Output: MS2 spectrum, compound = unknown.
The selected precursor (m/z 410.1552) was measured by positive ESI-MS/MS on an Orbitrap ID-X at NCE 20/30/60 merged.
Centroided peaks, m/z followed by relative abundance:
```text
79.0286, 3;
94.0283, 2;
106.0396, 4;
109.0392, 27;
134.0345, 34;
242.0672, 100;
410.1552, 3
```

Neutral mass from [M+H]+: 410.1552 - 1.0073 = 409.1479 Da.
Considering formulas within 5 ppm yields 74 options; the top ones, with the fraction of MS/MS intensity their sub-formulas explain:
C18H22F2N5O2P 0.0 ppm, 100%
C19H22ClF2N5O -0.4 ppm, 100%
C17H18F3N7O2 +1.3 ppm, 100%
Rather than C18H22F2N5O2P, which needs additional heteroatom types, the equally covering C17H18F3N7O2 is selected (+1.3 ppm, RDBE 11).
Annotated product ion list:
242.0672 C11H8N5O2+, loss of C6H11F3N2
134.0345 C6H4N3O+, loss of C11H15F3N4O
109.0392 C5H5N2O+, loss of C12H14F3N5O
106.0396 C5H4N3+, loss of C12H15F3N4O2
Candidate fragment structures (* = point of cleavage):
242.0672 *C(=O)c1cnn(-c2nn3cccc3c(=O)[nH]2)c1C
134.0345 *c1nn2cccc2c(=O)[nH]1
109.0392 *C(=O)c1cnn(*)c1C
Verdict: Cc1c(C(=O)N2CCN(CC(F)(F)F)CC2)cnn1-c1nn2cccc2c(=O)[nH]1 (formula C17H18F3N7O2).
